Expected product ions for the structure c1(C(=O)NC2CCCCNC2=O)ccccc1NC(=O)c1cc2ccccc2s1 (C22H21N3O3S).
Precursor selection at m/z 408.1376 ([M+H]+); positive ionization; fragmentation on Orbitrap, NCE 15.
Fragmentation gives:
# Big peaks, over 30%
129.102 [C6H13N2O+]
# Mid-size peaks, 5 to 30%
280.043 [C16H10NO2S+]
# Small peaks, up to 5%
84.080 [C5H10N+]
